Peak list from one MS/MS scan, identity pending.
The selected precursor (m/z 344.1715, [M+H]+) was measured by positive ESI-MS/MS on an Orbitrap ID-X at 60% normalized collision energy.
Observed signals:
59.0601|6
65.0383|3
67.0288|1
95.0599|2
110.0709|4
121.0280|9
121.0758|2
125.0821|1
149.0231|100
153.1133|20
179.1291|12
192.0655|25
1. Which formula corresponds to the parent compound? C17H21N5O3
2. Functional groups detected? amide; benzene ring; pyrimidine
3. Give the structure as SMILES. CCNc1cc(NCCNC(=O)c2ccc3c(c2)OCO3)nc(C)n1
